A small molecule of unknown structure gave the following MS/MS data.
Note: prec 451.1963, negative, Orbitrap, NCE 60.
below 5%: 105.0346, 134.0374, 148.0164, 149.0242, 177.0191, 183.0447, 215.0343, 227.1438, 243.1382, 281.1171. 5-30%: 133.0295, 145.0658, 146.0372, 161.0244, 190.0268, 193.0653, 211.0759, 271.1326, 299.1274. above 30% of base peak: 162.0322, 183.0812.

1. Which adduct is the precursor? [M-H]-
2. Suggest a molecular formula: C23H32O9
3. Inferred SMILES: CCCC=CC=CCCc1cc(O)c(C2OC(CO)C(O)C(O)C2O)c(O)c1C(=O)OC
4. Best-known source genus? Aspergillus
